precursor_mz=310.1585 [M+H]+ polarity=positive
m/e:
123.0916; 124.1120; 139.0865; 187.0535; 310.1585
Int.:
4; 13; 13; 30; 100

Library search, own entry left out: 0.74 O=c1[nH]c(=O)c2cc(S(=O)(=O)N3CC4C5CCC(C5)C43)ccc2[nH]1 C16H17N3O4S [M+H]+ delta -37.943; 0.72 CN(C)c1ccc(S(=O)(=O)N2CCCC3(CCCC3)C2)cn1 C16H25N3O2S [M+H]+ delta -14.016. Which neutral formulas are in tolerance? C15H23N3O2S (+0.4 ppm), C12H24FN3O3S (-3.3 ppm), C10H18F3N7O (-4.1 ppm), C13H28NO3PS (-4.9 ppm); 13 CHNOPSFCl formulas within 5 ppm. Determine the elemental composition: C15H23N3O2S. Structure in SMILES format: C1CCN(S(=O)(=O)c2ccc(N(C)C)nc2)C1C1CCC1. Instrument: Orbitrap ID-X. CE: 20% (normalized).
